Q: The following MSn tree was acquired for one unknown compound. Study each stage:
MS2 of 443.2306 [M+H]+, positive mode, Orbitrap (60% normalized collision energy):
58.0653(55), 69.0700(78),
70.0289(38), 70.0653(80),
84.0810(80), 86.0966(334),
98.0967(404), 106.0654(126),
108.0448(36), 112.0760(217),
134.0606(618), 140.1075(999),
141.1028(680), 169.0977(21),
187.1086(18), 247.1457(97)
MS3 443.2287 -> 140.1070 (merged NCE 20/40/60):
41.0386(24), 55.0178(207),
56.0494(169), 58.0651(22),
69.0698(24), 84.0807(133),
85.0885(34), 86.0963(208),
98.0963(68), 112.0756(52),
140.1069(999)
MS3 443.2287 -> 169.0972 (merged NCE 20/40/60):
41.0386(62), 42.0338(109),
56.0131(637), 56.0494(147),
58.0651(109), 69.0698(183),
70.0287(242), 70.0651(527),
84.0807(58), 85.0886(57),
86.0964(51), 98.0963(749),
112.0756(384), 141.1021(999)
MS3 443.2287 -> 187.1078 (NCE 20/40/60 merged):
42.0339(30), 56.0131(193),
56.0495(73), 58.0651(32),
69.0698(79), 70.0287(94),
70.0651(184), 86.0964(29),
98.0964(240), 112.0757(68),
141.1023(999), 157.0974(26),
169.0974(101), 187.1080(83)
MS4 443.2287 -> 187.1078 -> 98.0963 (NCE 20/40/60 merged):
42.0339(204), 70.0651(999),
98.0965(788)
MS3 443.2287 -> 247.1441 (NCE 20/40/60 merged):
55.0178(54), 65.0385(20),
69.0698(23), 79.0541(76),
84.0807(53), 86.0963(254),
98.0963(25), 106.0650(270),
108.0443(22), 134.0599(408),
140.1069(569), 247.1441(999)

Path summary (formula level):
C23H31N4O5+ -(C15H17N3O4)-> C8H14NO+
C23H31N4O5+ -(C15H18N2O3)-> C8H13N2O2+
C23H31N4O5+ -(C9H12N2O3)-> C14H19N2O2+
- Candidate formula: C23H30N4O5
- Canonical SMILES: CCC1(CC)NC(=O)N(CC(=O)N2CC(C(=O)N3CCCCC3)Oc3ccccc32)C1=O
